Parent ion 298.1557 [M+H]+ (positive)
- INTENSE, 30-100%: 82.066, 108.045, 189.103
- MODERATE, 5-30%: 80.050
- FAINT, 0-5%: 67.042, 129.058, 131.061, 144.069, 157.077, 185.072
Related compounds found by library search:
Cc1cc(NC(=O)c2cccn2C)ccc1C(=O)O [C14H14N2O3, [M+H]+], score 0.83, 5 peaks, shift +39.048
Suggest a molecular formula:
C17H19N3O2
Suggested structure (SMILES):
COCCn1ccc2cc(NC(=O)c3cccn3C)ccc21
MS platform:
Bruker timsTOF Pro 2
CE:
40 eV
CCS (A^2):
174.6
